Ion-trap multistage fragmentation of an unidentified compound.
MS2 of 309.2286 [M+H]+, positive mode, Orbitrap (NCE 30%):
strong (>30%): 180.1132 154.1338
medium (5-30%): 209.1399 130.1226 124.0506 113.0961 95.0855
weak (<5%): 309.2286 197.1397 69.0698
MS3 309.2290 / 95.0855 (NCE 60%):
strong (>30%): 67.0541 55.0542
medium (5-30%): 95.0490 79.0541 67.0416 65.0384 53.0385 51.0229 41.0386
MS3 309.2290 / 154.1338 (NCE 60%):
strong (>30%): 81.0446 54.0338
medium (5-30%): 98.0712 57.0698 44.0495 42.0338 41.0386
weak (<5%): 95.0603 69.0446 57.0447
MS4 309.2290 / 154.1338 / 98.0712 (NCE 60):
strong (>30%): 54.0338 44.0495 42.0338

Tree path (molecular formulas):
C16H29N4O2+, minus C9H18N4O2 gives C7H11+
C16H29N4O2+, minus C8H13NO2 gives C8H16N3+, minus C4H8 gives C4H8N3+
Question: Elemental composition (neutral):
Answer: C16H28N4O2
Question: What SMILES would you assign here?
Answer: CCCCn1ncc(NC(=O)NCC2CCOC(C)C2)c1C
